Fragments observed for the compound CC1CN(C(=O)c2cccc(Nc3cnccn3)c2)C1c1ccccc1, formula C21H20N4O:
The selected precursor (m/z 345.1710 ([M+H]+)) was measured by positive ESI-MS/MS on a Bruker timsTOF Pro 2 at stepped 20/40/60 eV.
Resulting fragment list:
above 30% of base peak at m/z 170.0716 [C10H8N3+] 198.0669 [C11H8N3O+].
5-30% at m/z 143.0608.
below 5% at m/z 92.0500 [C6H6N+] 102.0344 [C7H4N+] 116.0500 [C8H6N+] 169.0637 227.0933 [C12H11N4O+].
Collision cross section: 183.8
